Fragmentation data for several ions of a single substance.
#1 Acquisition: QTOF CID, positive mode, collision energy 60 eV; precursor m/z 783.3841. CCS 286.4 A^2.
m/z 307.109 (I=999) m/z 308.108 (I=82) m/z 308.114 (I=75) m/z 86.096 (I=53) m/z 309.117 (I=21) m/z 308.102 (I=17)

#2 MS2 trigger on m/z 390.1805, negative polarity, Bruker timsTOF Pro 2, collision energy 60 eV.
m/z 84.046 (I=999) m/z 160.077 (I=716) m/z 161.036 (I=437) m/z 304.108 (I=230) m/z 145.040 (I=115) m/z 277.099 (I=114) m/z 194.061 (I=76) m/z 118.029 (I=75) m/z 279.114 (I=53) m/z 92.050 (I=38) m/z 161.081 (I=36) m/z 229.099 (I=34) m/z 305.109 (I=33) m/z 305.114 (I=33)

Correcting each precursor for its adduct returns 391.1884 from 783.3841 as [2M+H]+; 391.1878 from 390.1805 as [M-H]-.
Formula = C23H25N3O3
Fragments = from the [M-H]- precursor, 304.108 C18H14N3O2-, 161.036 C8H5N2O2-, 160.077 C10H10NO-, 145.040 C8H5N2O-, 84.046 C4H6NO-
Smiles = O=C(Nc1ccccc1C(=O)NC1CCCC1)c1cccc(N2CCCC2=O)c1
